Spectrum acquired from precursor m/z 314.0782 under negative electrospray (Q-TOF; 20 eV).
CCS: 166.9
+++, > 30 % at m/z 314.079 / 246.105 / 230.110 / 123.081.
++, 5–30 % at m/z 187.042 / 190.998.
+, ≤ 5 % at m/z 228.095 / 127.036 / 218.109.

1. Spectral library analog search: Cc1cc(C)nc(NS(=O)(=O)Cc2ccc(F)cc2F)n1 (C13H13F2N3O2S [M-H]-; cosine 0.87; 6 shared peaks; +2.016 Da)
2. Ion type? [M-H]-
3. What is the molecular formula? C13H15F2N3O2S
4. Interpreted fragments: 190.998 C7H5F2O2S-
5. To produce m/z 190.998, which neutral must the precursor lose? C6H9N3
6. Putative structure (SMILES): CC(C)c1cc(NS(=O)(=O)Cc2ccc(F)cc2F)[nH]n1
